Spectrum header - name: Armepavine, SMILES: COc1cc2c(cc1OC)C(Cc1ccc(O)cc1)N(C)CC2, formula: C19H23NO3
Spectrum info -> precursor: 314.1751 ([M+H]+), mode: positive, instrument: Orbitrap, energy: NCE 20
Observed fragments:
(107.0486, 15)
(189.0909, 8)
(271.1331, 6)
(283.1330, 48)
(314.1753, 100)
